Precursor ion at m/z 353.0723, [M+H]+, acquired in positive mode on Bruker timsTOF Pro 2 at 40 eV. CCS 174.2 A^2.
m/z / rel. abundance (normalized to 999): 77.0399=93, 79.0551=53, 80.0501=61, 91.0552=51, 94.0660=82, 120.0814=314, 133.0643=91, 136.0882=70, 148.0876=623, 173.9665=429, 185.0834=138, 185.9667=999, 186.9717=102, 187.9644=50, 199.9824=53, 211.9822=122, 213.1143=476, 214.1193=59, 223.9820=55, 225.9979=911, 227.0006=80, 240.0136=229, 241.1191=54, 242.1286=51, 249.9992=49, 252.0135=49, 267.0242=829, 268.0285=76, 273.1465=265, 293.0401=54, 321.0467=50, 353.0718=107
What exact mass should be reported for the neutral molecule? 352.0647. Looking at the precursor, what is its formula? C13H18BrN6O+. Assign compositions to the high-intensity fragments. 273.1465 C13H17N6O+; 225.9979 C8H9BrN3+; 185.9667 C5H5BrN3+; 173.9665 C4H5BrN3+; 148.0876 C8H10N3+. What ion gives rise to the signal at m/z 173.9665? C4H5BrN3+. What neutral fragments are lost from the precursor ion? BrH (hydrogen bromide) to 273.1465. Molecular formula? C13H17BrN6O. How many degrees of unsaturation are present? 8. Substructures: methoxy, aniline nitrogen, piperidine, pyrimidine, aryl bromide. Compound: 5-bromo-4-{2-[3-(methoxymethyl)-1H-1,2,4-triazol-5-yl]piperidin-1-yl}pyrimidine. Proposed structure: Brc1cncnc1N1CCCCC1c1nc(COC)n[nH]1.
